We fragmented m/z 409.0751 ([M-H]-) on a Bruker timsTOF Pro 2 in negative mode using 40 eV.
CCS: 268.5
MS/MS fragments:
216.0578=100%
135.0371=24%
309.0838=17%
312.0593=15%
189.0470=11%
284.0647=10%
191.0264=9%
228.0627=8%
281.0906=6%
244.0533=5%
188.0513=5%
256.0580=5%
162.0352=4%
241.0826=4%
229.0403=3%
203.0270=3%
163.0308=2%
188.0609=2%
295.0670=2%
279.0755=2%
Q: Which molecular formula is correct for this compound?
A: C20H12F2N4O4
Q: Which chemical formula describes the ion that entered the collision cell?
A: C20H11F2N4O4-
Q: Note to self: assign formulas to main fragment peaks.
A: 312.0593 C16H8F2N3O2-; 284.0647 C15H8F2N3O-; 216.0578 C11H7FN3O-
Q: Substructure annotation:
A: carboxylic acid, lactam, benzene ring, aryl fluoride
Q: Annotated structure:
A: O=C1CCC2(C(=O)O)N1c1ccc(F)cc1-c1nc(=O)c(-c3ccc(F)cc3)nn12
